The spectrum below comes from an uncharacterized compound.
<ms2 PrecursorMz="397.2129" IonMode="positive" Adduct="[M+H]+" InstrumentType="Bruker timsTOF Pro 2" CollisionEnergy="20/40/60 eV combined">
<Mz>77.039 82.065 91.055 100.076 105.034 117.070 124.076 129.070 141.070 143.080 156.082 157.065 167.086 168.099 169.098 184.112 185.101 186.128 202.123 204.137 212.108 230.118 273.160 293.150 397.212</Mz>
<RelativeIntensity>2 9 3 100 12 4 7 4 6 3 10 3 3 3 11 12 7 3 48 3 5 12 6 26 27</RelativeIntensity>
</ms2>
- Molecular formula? C23H28N2O4
- SMILES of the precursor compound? c1cc(OC)ccc1OCCNC(=O)N1CCCC2OC(c3ccccc3)CC21
